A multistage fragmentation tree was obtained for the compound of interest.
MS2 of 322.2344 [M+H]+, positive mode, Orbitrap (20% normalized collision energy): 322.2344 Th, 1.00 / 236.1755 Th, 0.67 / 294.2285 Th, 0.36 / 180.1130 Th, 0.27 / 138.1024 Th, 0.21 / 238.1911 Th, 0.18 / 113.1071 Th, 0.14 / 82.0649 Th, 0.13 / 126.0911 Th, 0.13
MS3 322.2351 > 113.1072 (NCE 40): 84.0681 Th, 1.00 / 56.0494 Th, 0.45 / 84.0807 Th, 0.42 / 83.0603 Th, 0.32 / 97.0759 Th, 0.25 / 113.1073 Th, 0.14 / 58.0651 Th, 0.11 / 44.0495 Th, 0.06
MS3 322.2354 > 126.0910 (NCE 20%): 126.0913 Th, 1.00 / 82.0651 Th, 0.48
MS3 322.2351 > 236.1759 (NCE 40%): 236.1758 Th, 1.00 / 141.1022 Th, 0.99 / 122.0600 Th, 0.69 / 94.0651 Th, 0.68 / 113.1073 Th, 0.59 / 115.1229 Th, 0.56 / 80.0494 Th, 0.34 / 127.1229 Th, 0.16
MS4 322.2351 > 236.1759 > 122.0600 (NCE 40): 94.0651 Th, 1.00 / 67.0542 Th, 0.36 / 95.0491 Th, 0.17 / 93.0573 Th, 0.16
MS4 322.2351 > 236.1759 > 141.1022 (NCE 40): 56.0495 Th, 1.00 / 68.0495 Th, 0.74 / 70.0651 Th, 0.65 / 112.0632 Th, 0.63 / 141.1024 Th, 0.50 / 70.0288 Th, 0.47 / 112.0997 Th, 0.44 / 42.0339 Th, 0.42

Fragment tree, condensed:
C15H28N7O+ -(C9H15N5O)-> C6H13N2+
C15H28N7O+ -(C8H16N6)-> C7H12NO+
C15H28N7O+ -(C2H6N4)-> C13H22N3O+ -(C6H14N2)-> C7H8NO+
C15H28N7O+ -(C2H6N4)-> C13H22N3O+ -(C6H9N)-> C7H13N2O+
Q: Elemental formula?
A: C15H27N7O
Q: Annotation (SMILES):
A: n1nc(N2CCC(CC(=O)N3CCN(CC)CC3)CC2)n(C)n1
